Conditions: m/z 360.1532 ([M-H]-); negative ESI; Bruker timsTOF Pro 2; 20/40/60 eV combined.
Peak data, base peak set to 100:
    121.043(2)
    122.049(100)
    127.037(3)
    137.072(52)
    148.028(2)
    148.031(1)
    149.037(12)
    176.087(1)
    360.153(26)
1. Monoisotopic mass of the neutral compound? 361.1602
2. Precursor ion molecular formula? C19H20F2N3O2-
3. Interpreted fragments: 149.037 C7H5N2O2-; 137.072 C7H9N2O-; 127.037 C7H5F2-; 122.049 C6H6N2O-
4. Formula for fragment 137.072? C7H9N2O-
5. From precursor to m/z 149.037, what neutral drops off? C12H15F2N
6. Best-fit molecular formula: C19H21F2N3O2
7. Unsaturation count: 10
8. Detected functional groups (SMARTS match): methoxy, urea, benzene ring, pyridine, piperidine, aryl fluoride
9. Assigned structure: c1cc(F)c(C2CCCN(C(=O)Nc3ccc(OC)nc3C)C2)cc1F
